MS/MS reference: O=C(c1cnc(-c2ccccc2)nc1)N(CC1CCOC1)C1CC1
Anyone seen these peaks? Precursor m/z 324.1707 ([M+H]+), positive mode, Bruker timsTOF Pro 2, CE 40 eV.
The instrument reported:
mass/charge | 82.030 | 82.066 | 94.066 | 128.050 | 155.061 | 183.056 | 185.072 | 224.082
abundance | 5 | 5 | 5 | 7 | 23 | 100 | 12 | 16
